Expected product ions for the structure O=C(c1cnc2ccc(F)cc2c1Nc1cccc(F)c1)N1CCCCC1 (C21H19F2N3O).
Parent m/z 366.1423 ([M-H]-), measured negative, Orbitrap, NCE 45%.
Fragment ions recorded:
over 30%	110.0403 [C6H5FN-],255.0723 [C15H9F2N2-],281.0509,366.1403 [C21H18F2N3O-]
